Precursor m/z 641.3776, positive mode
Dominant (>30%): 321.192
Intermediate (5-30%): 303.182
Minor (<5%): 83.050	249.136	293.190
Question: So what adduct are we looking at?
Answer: [2M+H]+
Question: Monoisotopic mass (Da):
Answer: 320.1848
Question: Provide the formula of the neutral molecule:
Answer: C16H24N4O3
Question: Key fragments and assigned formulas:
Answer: 321.192 C16H25N4O3+; 303.182 C16H23N4O2+; 249.136 C12H17N4O2+
Question: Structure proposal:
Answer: CC1(C)CN(C(=O)C2CCCc3[nH]nnc32)CC2(CCOC2)O1
Question: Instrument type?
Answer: Bruker timsTOF Pro 2
Question: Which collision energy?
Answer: 40 eV
Question: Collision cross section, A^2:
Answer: 244.2
